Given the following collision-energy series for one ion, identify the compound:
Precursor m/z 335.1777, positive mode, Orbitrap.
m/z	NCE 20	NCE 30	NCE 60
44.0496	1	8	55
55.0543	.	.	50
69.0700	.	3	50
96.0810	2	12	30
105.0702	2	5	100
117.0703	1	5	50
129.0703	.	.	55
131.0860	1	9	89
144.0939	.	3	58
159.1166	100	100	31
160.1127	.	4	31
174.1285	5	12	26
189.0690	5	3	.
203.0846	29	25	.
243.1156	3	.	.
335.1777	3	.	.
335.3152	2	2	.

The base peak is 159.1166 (C12H15+) when the collision energy is low and 105.0702 (C8H9+) when it is high.
1. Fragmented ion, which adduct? [M+H]+
2. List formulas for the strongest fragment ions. 203.0846 C8H15N2O2S+, 174.1285 C12H16N+, 160.1127 C11H14N+, 159.1166 C12H15+, 144.0939 C11H12+, 131.0860 C10H11+, 129.0703 C10H9+, 117.0703 C9H9+
3. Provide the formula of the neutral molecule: C18H26N2O2S
4. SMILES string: Cc1ccccc1C1CC(C)N(S(=O)(=O)CC(C)(C)CC#N)C1
